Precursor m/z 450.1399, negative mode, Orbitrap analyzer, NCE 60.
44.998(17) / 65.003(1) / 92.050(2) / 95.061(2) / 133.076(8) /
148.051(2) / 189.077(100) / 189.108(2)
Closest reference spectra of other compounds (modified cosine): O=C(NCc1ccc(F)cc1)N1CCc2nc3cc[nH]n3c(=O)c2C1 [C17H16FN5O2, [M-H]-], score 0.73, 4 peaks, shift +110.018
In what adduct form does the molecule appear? [M+HCOO]-
Monoisotopic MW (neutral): 405.1413
What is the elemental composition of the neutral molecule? C19H18F3N5O2
Label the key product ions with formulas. 189.077 C9H9N4O-
Connectivity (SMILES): Cc1cc(C)n(-c2ccc(=O)n(CCNC(=O)c3cccc(C(F)(F)F)c3)n2)n1
